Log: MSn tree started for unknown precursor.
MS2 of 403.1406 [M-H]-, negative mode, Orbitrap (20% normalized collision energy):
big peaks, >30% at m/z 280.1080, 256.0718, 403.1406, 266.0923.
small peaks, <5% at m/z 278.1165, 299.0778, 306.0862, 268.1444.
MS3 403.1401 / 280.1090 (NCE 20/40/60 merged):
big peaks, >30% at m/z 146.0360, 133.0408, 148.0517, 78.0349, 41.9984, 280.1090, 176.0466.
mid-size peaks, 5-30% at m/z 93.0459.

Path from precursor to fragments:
C22H19N4O4-, minus C6H5NO2 gives C16H14N3O2-
Formula: C22H20N4O4
Smiles: c1(=O)c2ncccc2n(CC(=O)NCc2ccco2)c(=O)n1CCc1ccccc1
